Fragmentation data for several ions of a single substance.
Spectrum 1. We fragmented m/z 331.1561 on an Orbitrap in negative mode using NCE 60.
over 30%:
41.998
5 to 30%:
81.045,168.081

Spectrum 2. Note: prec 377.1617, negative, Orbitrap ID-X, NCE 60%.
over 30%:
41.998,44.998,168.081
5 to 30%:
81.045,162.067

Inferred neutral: 332.1634 from 331.1561 as [M-H]-, 332.1635 from 377.1617 as [M+HCOO]-
FORMULA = C20H20N4O
FRAGMENTS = from the [M+HCOO]- precursor, 168.081 C12H10N-; 162.067 C8H8N3O-; 81.045 C4H5N2-; 41.998 CNO-
SMILES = O=C(NC1CCc2nc[nH]c2C1)c1cc(C2CC2)nc2ccccc12
